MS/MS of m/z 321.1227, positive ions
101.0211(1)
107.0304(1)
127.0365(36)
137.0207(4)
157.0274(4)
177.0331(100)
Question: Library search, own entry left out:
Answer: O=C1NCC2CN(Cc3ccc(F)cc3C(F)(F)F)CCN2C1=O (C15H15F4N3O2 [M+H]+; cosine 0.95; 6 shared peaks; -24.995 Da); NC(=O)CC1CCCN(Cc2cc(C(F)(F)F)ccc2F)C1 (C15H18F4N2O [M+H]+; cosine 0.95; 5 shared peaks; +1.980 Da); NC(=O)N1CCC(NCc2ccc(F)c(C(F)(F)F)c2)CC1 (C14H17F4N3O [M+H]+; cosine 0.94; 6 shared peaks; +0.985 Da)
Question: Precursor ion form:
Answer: [M+H]+
Question: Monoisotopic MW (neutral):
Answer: 320.1148
Question: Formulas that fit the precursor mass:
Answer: C14H16F4N2O2 (+2.0 ppm), C10H18FN6O3P (-2.4 ppm), C15H12N8O (+6.3 ppm); 58 CHNOPSFCl formulas within 10 ppm
Question: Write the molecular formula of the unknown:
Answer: C14H16F4N2O2
Question: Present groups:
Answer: amide; methoxy; tertiary amine; benzene ring; pyrrolidine; trifluoromethyl; aryl fluoride
Question: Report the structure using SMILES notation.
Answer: COC1CC(C(N)=O)N(Cc2ccc(F)c(C(F)(F)F)c2)C1
Question: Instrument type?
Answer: Bruker timsTOF Pro 2
Question: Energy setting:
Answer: 60 eV
Question: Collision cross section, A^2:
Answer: 167.8
